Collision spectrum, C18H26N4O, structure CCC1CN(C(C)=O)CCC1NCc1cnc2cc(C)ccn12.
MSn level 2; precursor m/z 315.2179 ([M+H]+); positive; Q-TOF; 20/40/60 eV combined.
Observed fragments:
m/e        rel_int    Ion
--------------------------------
92.049     7          C6H6N+
133.077    10         C8H9N2+
145.077    100        C9H9N2+
CCS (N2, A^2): 177.5
